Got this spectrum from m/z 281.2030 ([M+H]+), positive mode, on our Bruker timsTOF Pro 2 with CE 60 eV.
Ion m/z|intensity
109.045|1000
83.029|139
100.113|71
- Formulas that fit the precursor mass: C16H25FN2O (+2.3 ppm), C9H22F2N8 (+7.8 ppm), C13H29FN2OS (-9.8 ppm); 11 CHNOPSFCl formulas within 10 ppm
- Formula: C16H25FN2O
- How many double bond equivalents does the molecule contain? 5
- Detected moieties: amide; secondary amine; benzene ring; aryl fluoride
- Annotated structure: CCC(NC(=O)C(CC(C)C)NC)c1ccc(F)cc1
